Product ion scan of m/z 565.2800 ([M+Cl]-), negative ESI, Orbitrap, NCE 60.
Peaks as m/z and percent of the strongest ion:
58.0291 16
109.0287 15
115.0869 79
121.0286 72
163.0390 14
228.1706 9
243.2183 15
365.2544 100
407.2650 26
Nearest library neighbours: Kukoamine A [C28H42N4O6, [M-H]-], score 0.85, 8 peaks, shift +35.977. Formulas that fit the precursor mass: C28H42N4O6 (+0.3 ppm), C19H44F2N10OS2 (-0.6 ppm), C23H45F3N4O4S (-1.4 ppm); 92 CHNOPSFCl formulas within 5 ppm. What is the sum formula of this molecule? C28H42N4O6. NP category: Alkaloids; Ornithine alkaloids; Polyamines. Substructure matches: amide, phenol, primary amine, secondary amine, benzene ring. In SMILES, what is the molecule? NCCCN(CCCCNCCCNC(=O)CCc1ccc(O)c(O)c1)C(=O)CCc1ccc(O)c(O)c1. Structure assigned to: Kukoamine B. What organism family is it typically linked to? Solanaceae.
